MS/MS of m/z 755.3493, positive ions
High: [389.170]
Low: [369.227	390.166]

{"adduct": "[2M+Na]+", "neutral_mass": "366.1804", "formula": "C19H22N6O2", "instrument": "Bruker timsTOF Pro 2", "collision_energy": "20 eV", "ccs": "269.1"}
